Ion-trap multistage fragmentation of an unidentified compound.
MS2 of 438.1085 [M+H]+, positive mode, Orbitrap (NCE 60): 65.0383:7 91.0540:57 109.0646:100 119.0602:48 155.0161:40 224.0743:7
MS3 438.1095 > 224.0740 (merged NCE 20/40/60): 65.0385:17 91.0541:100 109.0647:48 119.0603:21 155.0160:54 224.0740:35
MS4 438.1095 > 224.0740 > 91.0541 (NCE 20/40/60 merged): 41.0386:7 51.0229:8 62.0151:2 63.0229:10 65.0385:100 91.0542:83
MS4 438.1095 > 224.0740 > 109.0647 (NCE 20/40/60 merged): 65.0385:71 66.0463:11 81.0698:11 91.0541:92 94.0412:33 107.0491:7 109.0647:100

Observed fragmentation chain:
C20H19F3N3O3S+ -(C9H5F3N2O)-> C11H14NO2S+ -(C4H7NO2S)-> C7H7+
Molecular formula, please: C20H18F3N3O3S. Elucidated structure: c1ccc(-c2noc(C3CCCN3S(=O)(=O)c3cccc(C)c3)n2)cc1C(F)(F)F. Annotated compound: 5-[1-(3-METHYLBENZENESULFONYL)PYRROLIDIN-2-YL]-3-[3-(TRIFLUOROMETHYL)PHENYL]-1,2,4-OXADIAZOLE.
